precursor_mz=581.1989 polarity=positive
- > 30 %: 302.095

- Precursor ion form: [2M+Na]+
- Neutral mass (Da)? 279.1041
- What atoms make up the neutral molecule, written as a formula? C13H17N3O2S
- Precursor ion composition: C26H34N6NaO4S2+
- MS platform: Bruker timsTOF Pro 2
- CE: 20/40/60 eV combined
- Collision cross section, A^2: 239.7
